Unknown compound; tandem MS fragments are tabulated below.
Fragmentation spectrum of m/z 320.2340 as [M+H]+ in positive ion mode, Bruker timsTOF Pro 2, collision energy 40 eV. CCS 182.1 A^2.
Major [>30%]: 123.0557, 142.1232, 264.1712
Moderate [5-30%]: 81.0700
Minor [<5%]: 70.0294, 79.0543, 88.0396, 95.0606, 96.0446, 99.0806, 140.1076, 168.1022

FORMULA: C18H29N3O2
SMILES: c1(C)c(C(=O)N2CCOC3CCCCC32)c(C)nn1C(C)(C)C
NAME: 4-(1-tert-butyl-3,5-dimethyl-1H-pyrazole-4-carbonyl)-octahydro-2H-1,4-benzoxazine
